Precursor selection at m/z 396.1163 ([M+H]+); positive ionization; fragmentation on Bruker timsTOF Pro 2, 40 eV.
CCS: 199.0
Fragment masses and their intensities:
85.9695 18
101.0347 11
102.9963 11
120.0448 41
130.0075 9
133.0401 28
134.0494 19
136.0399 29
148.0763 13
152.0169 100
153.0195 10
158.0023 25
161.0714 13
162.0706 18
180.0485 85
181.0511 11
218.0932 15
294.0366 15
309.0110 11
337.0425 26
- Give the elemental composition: C16H21N5O3S2
- double_bond_equivalents: 9
- SMILES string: c1(SCC(=O)NC(=O)NC(C)C)nnc(Nc2ccccc2OCC)s1
